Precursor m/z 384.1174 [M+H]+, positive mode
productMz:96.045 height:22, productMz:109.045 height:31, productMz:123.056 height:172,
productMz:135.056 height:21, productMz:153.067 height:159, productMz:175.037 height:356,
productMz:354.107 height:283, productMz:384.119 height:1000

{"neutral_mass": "383.1093", "formula": "C17H16F3N3O4", "precursor_ion": "C17H17F3N3O4+", "fragments": "354.107 C16H15F3N3O3+, 175.037 C8H6F3O+", "groups": "amide, benzene ring, pyrimidine, trifluoromethyl", "smiles": "c1(=O)c2c(ncn1CC(=O)NCc1ccc(OC(F)(F)F)cc1)CCOC2", "instrument": "Bruker timsTOF Pro 2", "collision_energy": "20/40/60 eV combined", "ccs": "191.7"}
